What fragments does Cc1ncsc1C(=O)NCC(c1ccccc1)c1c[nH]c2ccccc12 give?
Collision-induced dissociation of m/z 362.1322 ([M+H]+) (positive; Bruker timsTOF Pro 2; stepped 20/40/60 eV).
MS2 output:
DOMINANT, over 30%: m/z 126.0012 [C5H4NOS+] / 220.1123 [C16H14N+] / 362.1326 [C21H20N3OS+] / 245.0746 [C13H13N2OS+]
INTERMEDIATE, 5 to 30%: m/z 100.0217 [C4H6NS+] / 99.0139 [C4H5NS+] / 98.0060 [C4H4NS+] / 143.0277 [C5H7N2OS+] / 155.0275 [C6H7N2OS+]
